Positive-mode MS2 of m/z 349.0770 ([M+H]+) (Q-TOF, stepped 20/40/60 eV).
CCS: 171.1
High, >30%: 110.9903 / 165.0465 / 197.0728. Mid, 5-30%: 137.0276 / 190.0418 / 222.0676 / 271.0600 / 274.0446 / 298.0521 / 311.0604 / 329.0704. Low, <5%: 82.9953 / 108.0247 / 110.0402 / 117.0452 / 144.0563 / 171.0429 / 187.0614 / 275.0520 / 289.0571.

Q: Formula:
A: C15H13FN4O3S
Q: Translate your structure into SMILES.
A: n1c(CNc2ccc(F)c(NC(=O)OC)c2)noc1-c1ccsc1
